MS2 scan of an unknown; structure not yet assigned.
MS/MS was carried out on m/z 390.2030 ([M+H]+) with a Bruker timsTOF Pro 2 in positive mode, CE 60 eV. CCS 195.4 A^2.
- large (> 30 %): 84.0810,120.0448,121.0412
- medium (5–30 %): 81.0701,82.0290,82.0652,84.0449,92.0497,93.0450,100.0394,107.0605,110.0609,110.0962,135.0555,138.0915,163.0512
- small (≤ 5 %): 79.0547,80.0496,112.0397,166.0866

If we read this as [M+H]+, the neutral should be 390.2030 - 1.0073 = 389.1957 Da.
Elemental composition C20H27N3O5 (+1.7 ppm, RDBE 9), picked from 74 formulas within 10 ppm.
Key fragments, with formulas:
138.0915 C8H12NO+, loss of C12H16N2O4
135.0555 C7H7N2O+, loss of C13H21NO4
121.0412 C6H5N2O+, loss of C14H23NO4
120.0448 C7H6NO+, loss of C13H22N2O4
107.0605 C6H7N2+, loss of C14H21NO5
84.0810 C5H10N+, loss of C15H18N2O5; tetrahydropyridinium (piperidine type)
82.0290 C4H4NO+, loss of C16H24N2O4
What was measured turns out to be O=C(CCc1nc(-c2ccco2)no1)N1CCC(OCC2CCCCO2)CC1, i.e. C20H27N3O5.
